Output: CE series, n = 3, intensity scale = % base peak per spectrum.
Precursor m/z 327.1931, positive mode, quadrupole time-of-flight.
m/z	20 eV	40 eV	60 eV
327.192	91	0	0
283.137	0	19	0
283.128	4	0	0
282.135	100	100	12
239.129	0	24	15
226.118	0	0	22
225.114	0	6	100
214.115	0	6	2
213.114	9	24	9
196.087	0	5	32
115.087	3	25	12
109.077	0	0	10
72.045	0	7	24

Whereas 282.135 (C15H16N5O+) is the most intense fragment under gentle conditions, 225.114 (C13H13N4+) prevails under harsh ones.
adduct	[M+H]+
fragments	282.135 C15H16N5O+; 239.129 C14H15N4+; 225.114 C13H13N4+; 213.114 C12H13N4+; 196.087 C12H10N3+; 115.087 C5H11N2O+; 72.045 C3H6NO+
formula	C17H22N6O
smiles	c1cnccc1-c1nc2c(c(NCCNC(=O)N(C)C)n1)CCC2
name	3,3-dimethyl-1-(2-{[2-(pyridin-4-yl)-5H,6H,7H-cyclopenta[d]pyrimidin-4-yl]amino}ethyl)urea
